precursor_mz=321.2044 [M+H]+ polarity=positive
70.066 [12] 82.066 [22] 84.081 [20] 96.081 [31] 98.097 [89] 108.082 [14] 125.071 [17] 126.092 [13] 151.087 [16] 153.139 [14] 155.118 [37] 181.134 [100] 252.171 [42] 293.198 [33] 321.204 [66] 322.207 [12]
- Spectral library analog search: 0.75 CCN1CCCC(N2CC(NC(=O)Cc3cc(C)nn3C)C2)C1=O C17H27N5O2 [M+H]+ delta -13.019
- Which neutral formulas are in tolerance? C17H27F3O2 (+2.5 ppm), C15H24N6O2 (+3.3 ppm), C17H30F2OS (-4.4 ppm), C12H25F5N4 (-8.8 ppm); 20 CHNOPSFCl formulas within 10 ppm
- So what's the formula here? C15H24N6O2
- Composition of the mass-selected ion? C15H25N6O2+
- Structure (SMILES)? CCN1CCCC(N2CC(NC(=O)Cc3cnnn3C)C2)C1=O
- Instrument: Bruker timsTOF Pro 2
- Collision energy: 20/40/60 eV combined
- CCS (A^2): 184.6
